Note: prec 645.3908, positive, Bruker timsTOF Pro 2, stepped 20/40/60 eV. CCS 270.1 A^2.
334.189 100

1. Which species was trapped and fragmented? [2M+Na]+
2. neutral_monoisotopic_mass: 311.1998
3. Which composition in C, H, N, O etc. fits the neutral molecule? C19H25N3O
4. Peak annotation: 334.189 C19H25N3NaO+
